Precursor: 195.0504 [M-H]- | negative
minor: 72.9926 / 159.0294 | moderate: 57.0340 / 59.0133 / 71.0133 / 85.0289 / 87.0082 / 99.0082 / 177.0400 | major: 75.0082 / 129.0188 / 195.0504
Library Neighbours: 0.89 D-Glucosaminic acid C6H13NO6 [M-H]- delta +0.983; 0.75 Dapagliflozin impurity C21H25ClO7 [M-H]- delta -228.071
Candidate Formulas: C7H11ClF2N2 (-1.1 ppm), C5H7F3N4O (+2.5 ppm), C6H12O7 (-3.2 ppm), C7H13FO3S (+3.7 ppm)
Formula: C6H12O7
Precursor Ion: C6H11O7-
Fragments: 129.0188 C5H5O4-; 99.0082 C4H3O3-; 87.0082 C3H3O3-; 85.0289 C4H5O2-; 75.0082 C2H3O3-; 71.0133 C3H3O2-; 59.0133 C2H3O2-; 57.0340 C3H5O-
Smiles: C(O)(C(=O)O)C(O)C(O)C(O)CO
Name: gluconic acid
Reported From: Escherichia coli, Arabidopsis thaliana and others
Instrument: Orbitrap ID-X
Collision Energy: stepped or merged NCE 20/30/60
